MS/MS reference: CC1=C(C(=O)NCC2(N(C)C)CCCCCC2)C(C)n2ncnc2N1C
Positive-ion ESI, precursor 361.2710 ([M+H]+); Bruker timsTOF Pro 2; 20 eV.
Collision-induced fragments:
+++ >30%:
316.2138 361.2718
++ 5-30%:
191.0932 197.1651
